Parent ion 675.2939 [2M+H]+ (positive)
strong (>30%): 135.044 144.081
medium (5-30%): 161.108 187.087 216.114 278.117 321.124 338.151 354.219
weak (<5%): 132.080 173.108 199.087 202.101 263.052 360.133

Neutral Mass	337.1426
Formula	C19H19N3O3
Fragments	338.151 C19H20N3O3+, 187.087 C11H11N2O+, 161.108 C10H13N2+, 144.081 C10H10N+, 135.044 C8H7O2+
Smiles	O=C(NCCc1c[nH]c2ccccc12)NCc1ccc2c(c1)OCO2
Instrument	Bruker timsTOF Pro 2
Collision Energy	40 eV
Ccs	249.9
